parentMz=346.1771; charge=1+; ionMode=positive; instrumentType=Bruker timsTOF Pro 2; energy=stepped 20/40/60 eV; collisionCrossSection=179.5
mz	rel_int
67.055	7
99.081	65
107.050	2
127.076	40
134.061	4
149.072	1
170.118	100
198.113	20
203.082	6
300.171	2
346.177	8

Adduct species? [M+H]+. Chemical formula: C18H23N3O4. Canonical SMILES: COCC1(C(=O)NC(C)c2nc(-c3ccccc3OC)no2)CCC1. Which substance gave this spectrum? 1-(methoxymethyl)-N-{1-[3-(2-methoxyphenyl)-1,2,4-oxadiazol-5-yl]ethyl}cyclobutane-1-carboxamide.
